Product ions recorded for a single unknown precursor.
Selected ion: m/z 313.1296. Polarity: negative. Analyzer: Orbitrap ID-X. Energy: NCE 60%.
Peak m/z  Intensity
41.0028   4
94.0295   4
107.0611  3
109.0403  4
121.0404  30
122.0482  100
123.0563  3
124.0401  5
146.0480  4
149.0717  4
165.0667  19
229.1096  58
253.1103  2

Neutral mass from [M-H]-: 313.1296 + 1.0073 = 314.1369 Da.
Filtering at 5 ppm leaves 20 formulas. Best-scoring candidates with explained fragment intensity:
C10H19N8O2P +0.1 ppm, 100%
C11H19ClN8O -0.5 ppm, 100%
C9H15FN10O2 +1.7 ppm, 99%
C16H18N4O3 -3.2 ppm, 100%
Rather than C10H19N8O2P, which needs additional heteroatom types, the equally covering C16H18N4O3 is selected (-3.2 ppm, RDBE 10).
Reading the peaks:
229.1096 C12H13N4O-, loss of C4H4O2
165.0667 C8H9N2O2-, loss of C8H8N2O
149.0717 C8H9N2O-, loss of C8H8N2O2
122.0482 C6H6N2O-, loss of C10H11N2O2
121.0404 C6H5N2O-, loss of C10H12N2O2
Interpreted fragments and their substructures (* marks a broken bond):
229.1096 *Nc1ccc(Oc2ccc(N*)c(N)c2)cc1N
Spectrum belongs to N-{4-[4-(acetylamino)-3-aminophenoxy]-2-aminophenyl}acetamide (C16H18N4O3); structure given as N(C(C)=O)c1ccc(Oc2ccc(NC(C)=O)c(N)c2)cc1N.
